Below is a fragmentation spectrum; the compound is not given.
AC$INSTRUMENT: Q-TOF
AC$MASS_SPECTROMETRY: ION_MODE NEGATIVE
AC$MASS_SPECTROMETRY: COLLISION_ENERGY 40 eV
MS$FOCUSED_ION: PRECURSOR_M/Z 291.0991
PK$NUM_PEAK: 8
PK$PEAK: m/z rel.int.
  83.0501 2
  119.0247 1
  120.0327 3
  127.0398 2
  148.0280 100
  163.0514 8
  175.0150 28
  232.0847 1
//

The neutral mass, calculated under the [M-H]- assumption, is 291.0991 + 1.0073 = 292.1064 Da.
Of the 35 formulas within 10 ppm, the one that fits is C14H16N2O5 (+1.6 ppm, RDBE 8).
Product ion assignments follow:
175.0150 C8H3N2O3-, loss of C6H12O2
163.0514 C8H7N2O2-, loss of C6H8O3
148.0280 C7H4N2O2-, loss of C7H11O3
120.0327 C6H4N2O-, loss of C8H11O4
The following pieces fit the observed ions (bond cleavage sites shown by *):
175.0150 *C(=O)Nc1ccc2c(c1)oc(=O)n2*
163.0514 *Nc1ccc2c(c1)oc(=O)n2C
148.0280 *Nc1ccc2c(c1)oc(=O)n2*
Verdict: Cn1c(=O)oc2cc(NC(=O)CC(C)(C)C(=O)O)ccc21 (formula C14H16N2O5).
